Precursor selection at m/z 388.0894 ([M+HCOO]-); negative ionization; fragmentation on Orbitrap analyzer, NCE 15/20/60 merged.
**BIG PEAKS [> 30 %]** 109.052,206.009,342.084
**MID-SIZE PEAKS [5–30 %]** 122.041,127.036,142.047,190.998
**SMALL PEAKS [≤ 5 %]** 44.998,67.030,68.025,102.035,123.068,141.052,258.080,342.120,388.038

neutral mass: 343.0915
precursor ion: C14H16F2N5O4S-
formula: C13H15F2N5O2S
rdbe: 8
smiles: O=S(=O)(c1cccc(C(F)F)c1)N1CCN(c2ncn[nH]2)CC1
